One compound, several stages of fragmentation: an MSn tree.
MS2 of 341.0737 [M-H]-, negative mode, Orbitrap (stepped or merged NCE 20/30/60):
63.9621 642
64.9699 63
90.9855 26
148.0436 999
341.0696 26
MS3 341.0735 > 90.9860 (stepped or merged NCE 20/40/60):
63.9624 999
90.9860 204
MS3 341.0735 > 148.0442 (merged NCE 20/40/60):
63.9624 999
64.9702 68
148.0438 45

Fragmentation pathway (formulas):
C15H18ClN2O3S- -(C13H15ClN2O)-> C2H3O2S-
C15H18ClN2O3S- -(C10H8ClNO)-> C5H10NO2S-
Neutral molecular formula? C15H19ClN2O3S
Resolved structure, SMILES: C(=O)(NC1CCc2c(Cl)cccc21)N1CCCS(=O)(=O)CC1
